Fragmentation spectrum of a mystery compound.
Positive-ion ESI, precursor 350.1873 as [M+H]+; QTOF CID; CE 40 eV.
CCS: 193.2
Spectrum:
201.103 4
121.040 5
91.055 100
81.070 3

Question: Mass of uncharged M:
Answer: 349.1790
Question: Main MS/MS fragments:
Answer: 201.103 C12H13N2O+; 121.040 C6H5N2O+; 91.055 C7H7+
Question: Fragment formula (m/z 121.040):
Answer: C6H5N2O+
Question: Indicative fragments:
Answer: 91.055 = benzyl/tropylium
Question: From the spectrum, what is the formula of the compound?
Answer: C21H23N3O2
Question: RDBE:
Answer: 12
Question: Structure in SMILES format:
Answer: CN(Cc1ccccc1)C(=O)c1ccc(NC(=O)C2(C)C=CCC2)nc1
